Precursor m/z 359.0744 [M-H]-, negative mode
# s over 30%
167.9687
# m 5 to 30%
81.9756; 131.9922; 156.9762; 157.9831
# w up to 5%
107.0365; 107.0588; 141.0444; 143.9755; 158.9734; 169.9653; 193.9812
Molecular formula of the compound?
C17H17ClN4OS
Sum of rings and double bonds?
11
Compound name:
N-{2-[3-(but-3-yn-1-yl)-3H-diazirin-3-yl]ethyl}-3-(5-chloro-1,3-benzothiazol-2-yl)propanamide
Write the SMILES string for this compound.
C#CCCC1(CCNC(=O)CCc2nc3cc(Cl)ccc3s2)N=N1
Instrument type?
Bruker timsTOF Pro 2
Energy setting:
60 eV
CCS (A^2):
181.9
